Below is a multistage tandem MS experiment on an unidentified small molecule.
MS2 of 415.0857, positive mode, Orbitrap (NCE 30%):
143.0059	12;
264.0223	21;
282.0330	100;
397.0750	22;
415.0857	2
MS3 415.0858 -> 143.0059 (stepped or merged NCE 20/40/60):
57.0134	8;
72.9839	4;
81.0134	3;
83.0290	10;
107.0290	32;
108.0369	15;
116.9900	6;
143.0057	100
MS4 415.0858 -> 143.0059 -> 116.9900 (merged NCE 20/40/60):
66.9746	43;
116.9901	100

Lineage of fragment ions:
C21H17ClFN2O4+ -(C14H12N2O4)-> C7H5ClF+ -(C2H2)-> C5H3ClF+
ADDUCT	[M+H]+
FORMULA	C21H16ClFN2O4
SMILES	O=C(Nc1ccc2c(c1)OCCO2)c1cccn(Cc2c(F)cccc2Cl)c1=O
